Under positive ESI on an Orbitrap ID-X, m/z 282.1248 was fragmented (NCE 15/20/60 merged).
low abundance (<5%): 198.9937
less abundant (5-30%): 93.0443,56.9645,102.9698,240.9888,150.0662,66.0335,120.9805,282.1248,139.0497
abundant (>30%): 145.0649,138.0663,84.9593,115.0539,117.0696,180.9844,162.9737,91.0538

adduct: [M+H-H2O]+
formula: C16H17N3O3
smiles: Cc1cc(C(=O)NCC(Cc2ccccc2)C(=O)O)ncn1
name: 2-benzyl-3-[(6-methylpyrimidin-4-yl)formamido]propanoic acid
